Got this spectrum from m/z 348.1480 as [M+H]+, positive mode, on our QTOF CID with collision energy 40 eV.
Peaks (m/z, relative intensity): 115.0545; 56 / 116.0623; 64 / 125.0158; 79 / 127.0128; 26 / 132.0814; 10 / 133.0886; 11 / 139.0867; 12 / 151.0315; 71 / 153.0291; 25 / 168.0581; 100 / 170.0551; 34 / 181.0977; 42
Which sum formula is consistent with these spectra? C18H22ClN3O2. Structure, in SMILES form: c1(C)noc(C)c1CCCNC(=O)NC1CC1c1cccc(Cl)c1.
